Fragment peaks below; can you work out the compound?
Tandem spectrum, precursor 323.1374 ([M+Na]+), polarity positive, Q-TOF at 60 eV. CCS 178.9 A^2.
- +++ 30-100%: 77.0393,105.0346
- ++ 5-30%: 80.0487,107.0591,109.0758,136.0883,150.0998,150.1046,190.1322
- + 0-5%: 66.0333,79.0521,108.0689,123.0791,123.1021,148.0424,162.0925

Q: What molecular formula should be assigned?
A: C17H20N2O3
Q: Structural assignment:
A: CCc1nc(C(=O)NCC2CCOC2c2ccccc2)co1
